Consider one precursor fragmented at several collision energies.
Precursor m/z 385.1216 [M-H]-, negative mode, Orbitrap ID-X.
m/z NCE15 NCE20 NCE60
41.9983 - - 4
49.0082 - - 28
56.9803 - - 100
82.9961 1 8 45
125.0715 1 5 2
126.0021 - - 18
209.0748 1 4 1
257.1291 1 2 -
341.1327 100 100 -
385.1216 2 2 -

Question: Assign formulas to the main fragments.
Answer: 341.1327 C19H21N2O2S-, 126.0021 C5H4NOS-, 82.9961 C4H3S-
Question: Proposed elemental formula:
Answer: C20H22N2O4S
Question: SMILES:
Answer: c1ccc(CCC(=O)N2CCC(NC(=O)c3ccc(C(=O)O)s3)CC2)cc1
